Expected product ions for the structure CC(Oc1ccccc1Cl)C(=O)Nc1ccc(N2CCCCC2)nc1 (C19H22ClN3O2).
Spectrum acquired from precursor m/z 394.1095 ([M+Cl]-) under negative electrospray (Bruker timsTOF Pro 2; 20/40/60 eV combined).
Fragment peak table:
- abundant, above 30% of base peak: 358.133 286.112 126.996
CCS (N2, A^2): 205.1
